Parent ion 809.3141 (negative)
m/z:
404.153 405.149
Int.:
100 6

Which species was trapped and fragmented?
[2M-H]-
What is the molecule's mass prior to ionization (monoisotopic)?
405.1601
What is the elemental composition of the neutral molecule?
C22H20FN5O2
Fragment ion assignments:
404.153 C22H19FN5O2-
Instrument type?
Bruker timsTOF Pro 2
Energy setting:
20 eV
CCS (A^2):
276.8
